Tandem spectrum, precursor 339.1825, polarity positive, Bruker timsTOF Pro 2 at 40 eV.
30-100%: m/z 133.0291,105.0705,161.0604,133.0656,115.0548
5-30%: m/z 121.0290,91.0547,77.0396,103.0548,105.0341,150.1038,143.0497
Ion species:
[M+H]+
Identify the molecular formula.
C19H22N4O2
Degree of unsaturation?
11
functional_groups:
amide, benzene ring, pyrrolidine
2D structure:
C1CC1c1cn(C2CCN(C(=O)c3ccccc3OCC=C)C2)nn1
